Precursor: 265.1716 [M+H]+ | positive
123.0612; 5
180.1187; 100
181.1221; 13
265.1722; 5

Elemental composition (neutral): C15H21FN2O
Functional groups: amide, primary amine, benzene ring, aryl fluoride
Structure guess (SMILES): c1ccc(F)cc1CCN(C(=O)C(N)CC)C1CC1
Which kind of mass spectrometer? Bruker timsTOF Pro 2
Energy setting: 20 eV
CCS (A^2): 158.5
